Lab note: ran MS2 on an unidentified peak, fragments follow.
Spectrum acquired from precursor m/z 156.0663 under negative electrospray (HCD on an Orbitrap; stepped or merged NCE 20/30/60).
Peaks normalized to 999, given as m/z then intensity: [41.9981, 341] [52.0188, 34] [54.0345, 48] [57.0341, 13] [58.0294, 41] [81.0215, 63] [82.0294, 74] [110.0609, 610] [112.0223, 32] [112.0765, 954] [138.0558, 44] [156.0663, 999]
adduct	[M-H]-
neutral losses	CO2 (carbon dioxide) to 112.0765; CH2O2 (formic acid (or H2O + CO)) to 110.0609
formula	C7H11NO3
groups	carboxylic acid; lactam
smiles	O=C(O)CCC1CCC(=O)N1
